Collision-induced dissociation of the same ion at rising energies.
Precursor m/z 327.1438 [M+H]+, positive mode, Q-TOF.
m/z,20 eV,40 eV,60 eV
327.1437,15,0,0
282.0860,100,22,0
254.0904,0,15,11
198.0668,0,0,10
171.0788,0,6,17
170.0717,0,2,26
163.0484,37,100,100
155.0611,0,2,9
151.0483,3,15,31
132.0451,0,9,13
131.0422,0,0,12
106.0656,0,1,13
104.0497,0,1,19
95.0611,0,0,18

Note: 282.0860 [C13H11F3N3O+] is the top peak at low CE, replaced by 163.0484 [C6H6F3N2+] once the energy is high.
Key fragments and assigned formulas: 282.0860 C13H11F3N3O+; 254.0904 C12H11F3N3+; 198.0668 C11H8N3O+; 170.0717 C10H8N3+; 163.0484 C6H6F3N2+; 151.0483 C5H6F3N2+; 132.0451 C8H6NO+; 106.0656 C7H8N+. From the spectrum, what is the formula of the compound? C15H17F3N4O. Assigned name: N,N-dimethyl-3-({[1-(2,2,2-trifluoroethyl)-1H-imidazol-2-yl]methyl}amino)benzamide. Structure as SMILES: CN(C)C(=O)c1cccc(NCc2nccn2CC(F)(F)F)c1.
